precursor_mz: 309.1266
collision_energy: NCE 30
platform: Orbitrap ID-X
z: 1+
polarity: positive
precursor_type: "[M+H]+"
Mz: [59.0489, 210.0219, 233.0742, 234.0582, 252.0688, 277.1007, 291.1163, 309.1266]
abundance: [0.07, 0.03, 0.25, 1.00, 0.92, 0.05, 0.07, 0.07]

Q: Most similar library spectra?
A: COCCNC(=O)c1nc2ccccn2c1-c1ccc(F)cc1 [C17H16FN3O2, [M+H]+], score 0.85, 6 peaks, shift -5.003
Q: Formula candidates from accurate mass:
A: C15H20N2O3S (-0.5 ppm), C14H22ClFO4 (+0.8 ppm), C18H16F4 (+1.7 ppm); 20 CHNOPSFCl formulas within 5 ppm
Q: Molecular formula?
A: C15H20N2O3S
Q: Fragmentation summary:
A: 291.1163 C15H19N2O2S+; 277.1007 C14H17N2O2S+; 234.0582 C12H12NO2S+; 233.0742 C12H13N2OS+; 59.0489 C3H7O+
Q: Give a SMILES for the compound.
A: CCCn1ccc2sc(C)c(C(=O)NCCOC)c2c1=O
Q: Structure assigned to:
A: N-(2-METHOXYETHYL)-2-METHYL-4-OXO-5-PROPYL-4H,5H-THIENO[3,2-C]PYRIDINE-3-CARBOXAMIDE
